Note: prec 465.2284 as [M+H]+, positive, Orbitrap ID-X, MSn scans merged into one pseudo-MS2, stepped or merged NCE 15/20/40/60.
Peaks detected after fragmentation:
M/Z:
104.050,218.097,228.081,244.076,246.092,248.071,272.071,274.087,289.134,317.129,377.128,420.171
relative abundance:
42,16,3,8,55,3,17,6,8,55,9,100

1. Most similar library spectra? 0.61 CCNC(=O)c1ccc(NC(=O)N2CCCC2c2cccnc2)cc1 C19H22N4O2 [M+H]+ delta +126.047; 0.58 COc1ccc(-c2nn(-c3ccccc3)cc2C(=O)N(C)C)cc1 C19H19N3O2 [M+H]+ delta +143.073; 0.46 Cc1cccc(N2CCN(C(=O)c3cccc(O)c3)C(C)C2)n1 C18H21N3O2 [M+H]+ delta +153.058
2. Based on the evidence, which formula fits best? C29H28N4O2
3. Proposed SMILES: c1ccccc1C(=Nc1ccc(CN(C)C)cc1)c1c(O)[nH]c2cc(C#CC(=O)NCC)ccc12
